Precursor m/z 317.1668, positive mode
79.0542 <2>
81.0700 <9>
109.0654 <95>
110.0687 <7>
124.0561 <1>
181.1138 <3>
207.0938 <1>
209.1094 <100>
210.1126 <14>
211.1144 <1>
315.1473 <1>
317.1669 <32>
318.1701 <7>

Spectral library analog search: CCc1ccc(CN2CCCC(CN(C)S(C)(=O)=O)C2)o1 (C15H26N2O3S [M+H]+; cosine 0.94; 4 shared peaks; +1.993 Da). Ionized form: [M+H]+. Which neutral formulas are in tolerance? C10H23ClF2N6O (+1.7 ppm), C18H21FN2O2 (+2.6 ppm), C21H20N2O (+6.2 ppm); 34 CHNOPSFCl formulas within 10 ppm. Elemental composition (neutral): C18H21FN2O2. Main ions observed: 209.1094 C11H14FN2O+; 81.0700 C6H9+. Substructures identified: amide, lactam, benzene ring, aryl fluoride. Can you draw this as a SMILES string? CN(C(=O)C1C2CCCC21)C1CCN(c2ccccc2F)C1=O. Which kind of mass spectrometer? Bruker timsTOF Pro 2. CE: 20 eV. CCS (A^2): 177.1.
